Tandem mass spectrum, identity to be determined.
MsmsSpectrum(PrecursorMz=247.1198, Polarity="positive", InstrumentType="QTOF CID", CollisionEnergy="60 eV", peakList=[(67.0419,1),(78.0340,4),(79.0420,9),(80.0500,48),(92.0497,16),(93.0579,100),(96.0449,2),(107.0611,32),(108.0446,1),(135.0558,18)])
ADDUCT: [M+H]+
PRECURSOR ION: C12H15N4O2+
FORMULA: C12H14N4O2
GROUPS: urea; pyridine
SMILES: Cc1cc(CNC(=O)NCc2ccncc2)on1
NAME: 3-[(3-methyl-1,2-oxazol-5-yl)methyl]-1-[(pyridin-4-yl)methyl]urea
